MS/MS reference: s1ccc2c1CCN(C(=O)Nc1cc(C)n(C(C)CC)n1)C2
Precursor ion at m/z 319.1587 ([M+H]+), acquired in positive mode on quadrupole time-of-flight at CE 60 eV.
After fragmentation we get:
77.039;0.12
79.055;0.15
81.046;0.03 <C4H5N2+>
83.024;0.02 <C3H3N2O+>
96.056;0.16 <C4H6N3+>
97.011;0.05 <C5H5S+>
111.027;0.36 <C6H7S+>
123.027;0.27 <C7H7S+>
124.051;1.00 <C5H6N3O+>
148.022;0.04 <C8H6NS+>
